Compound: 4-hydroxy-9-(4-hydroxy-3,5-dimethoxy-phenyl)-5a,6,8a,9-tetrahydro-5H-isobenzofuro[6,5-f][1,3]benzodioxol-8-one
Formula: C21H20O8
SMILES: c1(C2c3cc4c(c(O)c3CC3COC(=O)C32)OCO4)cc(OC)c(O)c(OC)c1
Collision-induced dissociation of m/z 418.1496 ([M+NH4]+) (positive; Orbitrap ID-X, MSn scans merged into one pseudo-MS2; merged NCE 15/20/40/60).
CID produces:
+++ [over 30%] at m/z 115.0542 [C9H7+]	131.0491 [C9H7O+]	145.0648 [C10H9O+]	173.0598 [C11H9O2+]	189.0546 [C11H9O3+]	247.0600 [C13H11O5+].
++ [5 to 30%] at m/z 91.0542 [C7H7+]	103.0541 [C8H7+]	105.0698 [C8H9+]	117.0699	127.0542	159.0440 [C10H7O2+]	171.0441 [C11H7O2+]	201.0547 [C12H9O3+]	203.0703 [C12H11O3+].
